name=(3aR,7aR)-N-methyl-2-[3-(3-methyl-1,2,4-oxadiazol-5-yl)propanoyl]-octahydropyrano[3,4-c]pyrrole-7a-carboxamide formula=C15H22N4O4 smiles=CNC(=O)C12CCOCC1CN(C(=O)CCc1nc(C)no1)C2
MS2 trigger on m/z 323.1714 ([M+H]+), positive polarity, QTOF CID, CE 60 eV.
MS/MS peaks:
+++ [above 30% of base peak]: m/z 97.0653; 126.0919
++ [5-30%]: m/z 68.0505; 69.0460; 77.0399; 79.0552; 80.0503; 81.0708; 82.0657; 83.0255; 93.0574; 94.0658; 96.0813; 106.0657; 108.0815; 138.0919; 139.0516; 154.0871
+ [below 5%]: m/z 98.0965; 125.0613
